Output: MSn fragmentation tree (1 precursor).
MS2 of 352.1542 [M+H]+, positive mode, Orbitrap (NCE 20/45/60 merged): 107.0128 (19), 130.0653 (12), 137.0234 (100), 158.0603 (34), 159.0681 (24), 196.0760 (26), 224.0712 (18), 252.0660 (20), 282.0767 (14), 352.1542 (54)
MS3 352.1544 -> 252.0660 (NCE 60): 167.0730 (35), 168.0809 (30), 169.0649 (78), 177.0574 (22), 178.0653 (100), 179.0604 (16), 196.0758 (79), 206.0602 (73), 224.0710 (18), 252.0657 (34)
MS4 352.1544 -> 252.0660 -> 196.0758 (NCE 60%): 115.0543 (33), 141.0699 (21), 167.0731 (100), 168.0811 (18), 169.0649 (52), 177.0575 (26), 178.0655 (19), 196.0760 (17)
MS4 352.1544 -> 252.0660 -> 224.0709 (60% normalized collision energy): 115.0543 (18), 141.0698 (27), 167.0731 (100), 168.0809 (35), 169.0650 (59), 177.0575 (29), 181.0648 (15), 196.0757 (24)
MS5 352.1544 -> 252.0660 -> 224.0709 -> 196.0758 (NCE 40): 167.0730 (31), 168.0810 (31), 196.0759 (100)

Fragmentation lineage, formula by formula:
C21H22NO4+ -(C6H12O)-> C15H10NO3+ -(C2O2)-> C13H10NO+
C21H22NO4+ -(C6H12O)-> C15H10NO3+ -(CO)-> C14H10NO2+ -(CO)-> C13H10NO+
{"formula": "C21H21NO4", "smiles": "c12ccccc1C1(COc3cc4c(cc31)OCO4)C(=O)N2CCCCC"}
